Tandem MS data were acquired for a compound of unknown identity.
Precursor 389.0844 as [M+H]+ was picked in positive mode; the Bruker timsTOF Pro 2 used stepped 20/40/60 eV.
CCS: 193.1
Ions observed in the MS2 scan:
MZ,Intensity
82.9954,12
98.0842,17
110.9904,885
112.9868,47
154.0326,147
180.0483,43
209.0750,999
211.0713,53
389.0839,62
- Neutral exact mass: 388.0761
- Which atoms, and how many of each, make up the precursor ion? C18H18ClN4O2S+
- Label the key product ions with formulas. 209.0750 C10H13N2OS+; 180.0483 C9H10NOS+; 154.0326 C7H8NOS+; 110.9904 C5H3OS+
- If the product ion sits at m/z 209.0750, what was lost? C8H5ClN2O
- What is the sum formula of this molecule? C18H17ClN4O2S
- Hydrogen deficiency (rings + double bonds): 12
- Which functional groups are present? amide, tertiary amine, benzene ring, piperazine, thiophene, aryl chloride
- Name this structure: 1-{[5-(2-chlorophenyl)-1,3,4-oxadiazol-2-yl]methyl}-4-(thiophene-2-carbonyl)piperazine
- Resolved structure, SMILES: O=C(c1cccs1)N1CCN(Cc2nnc(-c3ccccc3Cl)o2)CC1
